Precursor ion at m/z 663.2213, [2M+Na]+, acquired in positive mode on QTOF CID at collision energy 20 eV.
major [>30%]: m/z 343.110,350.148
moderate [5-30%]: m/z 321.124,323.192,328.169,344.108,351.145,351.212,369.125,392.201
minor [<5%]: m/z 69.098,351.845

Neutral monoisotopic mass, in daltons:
320.1172
From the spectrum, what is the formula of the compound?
C16H17FN2O4
Give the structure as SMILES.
COC(=O)C(Cc1ccc(F)cc1)NC(=O)c1oc(C)nc1C
